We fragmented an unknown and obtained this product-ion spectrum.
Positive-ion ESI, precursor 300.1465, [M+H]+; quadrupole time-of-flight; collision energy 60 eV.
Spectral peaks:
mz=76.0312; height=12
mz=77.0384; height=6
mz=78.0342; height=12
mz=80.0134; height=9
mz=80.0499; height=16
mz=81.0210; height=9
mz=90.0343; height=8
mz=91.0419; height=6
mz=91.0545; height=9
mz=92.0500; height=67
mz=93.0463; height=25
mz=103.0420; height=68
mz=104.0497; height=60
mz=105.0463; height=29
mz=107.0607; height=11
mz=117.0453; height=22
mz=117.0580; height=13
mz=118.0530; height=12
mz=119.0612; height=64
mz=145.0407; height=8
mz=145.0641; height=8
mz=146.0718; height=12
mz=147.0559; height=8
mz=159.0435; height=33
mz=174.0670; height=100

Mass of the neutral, [M+H]+ basis: 300.1465 - 1.0073 = 299.1392 Da
The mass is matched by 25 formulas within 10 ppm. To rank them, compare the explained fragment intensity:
C10H18ClN9 +6.2 ppm, 94%
C15H17N5O2 +3.3 ppm, 91%
C12H18FN5O3 -0.5 ppm, 77%
C13H22N3O3P -2.2 ppm, 77%
Both C15H17N5O2 and C10H18ClN9 annotate the same product ions, yet the formula is C15H17N5O2 (+3.3 ppm, RDBE 10).
Fragment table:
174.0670 C9H8N3O+, loss of C6H10N2O
119.0612 C7H7N2+, loss of C8H11N3O2
118.0530 C7H6N2+, loss of C8H12N3O2
117.0453 C7H5N2+, loss of C8H13N3O2
105.0463 C6H5N2+, loss of C9H13N3O2
93.0463 C5H5N2+, loss of C10H13N3O2
80.0499 C5H6N+, loss of C10H12N4O2
Pretty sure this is N,1-dimethyl-N-[(5-methyl-1,2-oxazol-3-yl)methyl]-5-(1H-pyrrol-1-yl)-1H-pyrazole-4-carboxamide, C15H17N5O2, SMILES Cc1cc(CN(C)C(=O)c2cnn(C)c2-n2cccc2)no1.
